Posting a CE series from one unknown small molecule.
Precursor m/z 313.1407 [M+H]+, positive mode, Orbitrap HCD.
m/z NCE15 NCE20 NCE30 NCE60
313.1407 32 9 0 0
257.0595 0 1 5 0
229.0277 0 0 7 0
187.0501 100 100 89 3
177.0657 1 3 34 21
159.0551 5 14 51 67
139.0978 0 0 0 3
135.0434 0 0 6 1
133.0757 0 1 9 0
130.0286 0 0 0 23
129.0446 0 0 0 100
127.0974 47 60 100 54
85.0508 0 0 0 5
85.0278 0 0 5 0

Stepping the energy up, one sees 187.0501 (C10H7N2O2+) lose its lead to 129.0446 (C8H5N2+).
{"fragments": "187.0501 C10H7N2O2+; 159.0551 C9H7N2O+; 130.0286 C8H4NO+; 129.0446 C8H5N2+", "formula": "C15H16N6O2", "smiles": "CC(C)c1nc(NC(=O)Cn2cnc3ccccc3c2=O)n[nH]1", "name": "N-(5-isopropyl-1H-1,2,4-triazol-3-yl)-2-(4-oxo-3(4H)-quinazolinyl)acetamide"}
